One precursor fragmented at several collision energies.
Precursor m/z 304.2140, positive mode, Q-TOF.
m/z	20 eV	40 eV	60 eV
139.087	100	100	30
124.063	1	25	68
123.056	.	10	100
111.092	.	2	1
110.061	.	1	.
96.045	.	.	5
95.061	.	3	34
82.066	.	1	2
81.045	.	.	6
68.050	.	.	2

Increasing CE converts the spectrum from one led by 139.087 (C7H11N2O+) to one led by 123.056 (C6H7N2O+).
Q: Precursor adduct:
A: [M+H]+
Q: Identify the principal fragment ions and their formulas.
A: 139.087 C7H11N2O+, 123.056 C6H7N2O+, 95.061 C5H7N2+
Q: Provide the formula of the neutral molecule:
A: C16H25N5O
Q: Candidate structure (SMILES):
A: COc1c(CN2CCCC(n3cc(C)cn3)C2)c(C)nn1C
Q: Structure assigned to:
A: 1-[(5-methoxy-1,3-dimethyl-1H-pyrazol-4-yl)methyl]-3-(4-methyl-1H-pyrazol-1-yl)piperidine
